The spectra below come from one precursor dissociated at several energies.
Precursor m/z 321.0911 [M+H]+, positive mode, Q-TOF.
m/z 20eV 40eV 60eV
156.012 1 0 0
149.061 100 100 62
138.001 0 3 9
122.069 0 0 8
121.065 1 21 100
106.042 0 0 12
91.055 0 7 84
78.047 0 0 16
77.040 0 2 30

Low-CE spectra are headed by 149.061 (C9H9O2+); high-CE spectra are headed by 121.065 (C8H9O+).
formula: C15H16N2O4S
name: 2-{2-[(4-methoxy-2-methylphenyl)formamido]ethyl}-1,3-thiazole-4-carboxylic acid
smiles: COc1ccc(C(=O)NCCc2nc(C(=O)O)cs2)c(C)c1
